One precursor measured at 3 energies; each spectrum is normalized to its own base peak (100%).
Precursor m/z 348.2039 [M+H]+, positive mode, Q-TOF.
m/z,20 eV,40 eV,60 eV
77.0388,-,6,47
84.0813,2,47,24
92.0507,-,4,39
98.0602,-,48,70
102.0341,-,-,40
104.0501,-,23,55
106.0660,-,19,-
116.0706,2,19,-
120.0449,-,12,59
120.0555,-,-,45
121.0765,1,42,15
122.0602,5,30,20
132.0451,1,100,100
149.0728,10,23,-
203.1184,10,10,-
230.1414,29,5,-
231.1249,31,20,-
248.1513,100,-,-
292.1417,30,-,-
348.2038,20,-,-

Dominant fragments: 292.1417 C13H18N5O3+, 248.1513 C12H18N5O+, 231.1249 C12H15N4O+, 230.1414 C12H16N5+, 121.0765 C7H9N2+, 120.0555 C6H6N3+, 116.0706 C5H10NO2+, 98.0602 C5H8NO+
What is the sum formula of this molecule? C17H25N5O3
Identified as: tert-butyl N-{2-[2-(1H-1,2,3-benzotriazol-1-yl)acetamido]-2-methylpropyl}carbamate
Annotated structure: CC(C)(CNC(=O)OC(C)(C)C)NC(=O)Cn1nnc2ccccc21
